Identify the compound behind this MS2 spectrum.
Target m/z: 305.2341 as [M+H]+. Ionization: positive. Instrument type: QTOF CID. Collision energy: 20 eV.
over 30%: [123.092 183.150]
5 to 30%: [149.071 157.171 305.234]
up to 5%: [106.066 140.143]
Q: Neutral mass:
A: 304.2263
Q: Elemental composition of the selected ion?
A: C17H29N4O+
Q: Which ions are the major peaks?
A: 183.150 C10H19N2O+, 157.171 C9H21N2+, 149.071 C8H9N2O+, 123.092 C7H11N2+, 106.066 C7H8N+
Q: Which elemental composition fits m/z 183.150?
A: C10H19N2O+
Q: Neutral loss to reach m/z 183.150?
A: C7H10N2
Q: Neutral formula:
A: C17H28N4O
Q: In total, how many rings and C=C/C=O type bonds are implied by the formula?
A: 6
Q: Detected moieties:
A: secondary amine; urea; pyridine; piperidine
Q: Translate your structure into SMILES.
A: CC1(C)CC(NC(=O)NCc2ncccc2C)CC(C)(C)N1
